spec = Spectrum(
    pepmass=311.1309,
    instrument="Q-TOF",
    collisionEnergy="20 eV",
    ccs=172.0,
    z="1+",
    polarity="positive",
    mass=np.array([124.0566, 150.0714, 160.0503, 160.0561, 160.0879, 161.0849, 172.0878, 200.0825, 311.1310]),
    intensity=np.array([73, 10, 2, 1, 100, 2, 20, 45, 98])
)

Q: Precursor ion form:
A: [M+H]+
Q: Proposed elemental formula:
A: C17H15FN4O
Q: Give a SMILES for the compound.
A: C1(=O)C(N(C)c2ccc(C#N)cn2)CCN1c1ccccc1F
